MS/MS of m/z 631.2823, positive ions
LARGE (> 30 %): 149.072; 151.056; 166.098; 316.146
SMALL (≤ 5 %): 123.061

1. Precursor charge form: [2M+H]+
2. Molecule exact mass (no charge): 315.1383
3. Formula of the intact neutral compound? C17H18FN3O2
4. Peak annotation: 316.146 C17H19FN3O2+, 151.056 C9H8FO+
5. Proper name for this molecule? N-(6-fluoro-3,4-dihydro-2H-1-benzopyran-4-yl)-4H,5H,6H,7H-pyrazolo[1,5-a]pyridine-2-carboxamide
6. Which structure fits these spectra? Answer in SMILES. O=C(NC1CCOc2ccc(F)cc21)c1cc2n(n1)CCCC2
7. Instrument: Bruker timsTOF Pro 2
8. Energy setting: stepped 20/40/60 eV
9. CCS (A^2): 236.2
